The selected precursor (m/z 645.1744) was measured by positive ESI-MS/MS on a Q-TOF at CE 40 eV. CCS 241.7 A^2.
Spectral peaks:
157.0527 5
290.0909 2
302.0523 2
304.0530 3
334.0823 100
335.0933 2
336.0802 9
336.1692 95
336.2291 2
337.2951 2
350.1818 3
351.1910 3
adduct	[2M+Na]+
neutral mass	311.0924
formula	C15H18ClNO4
smiles	C(=O)(c1ccc(C)c(Cl)c1)N1CCCC1(COC)C(=O)O
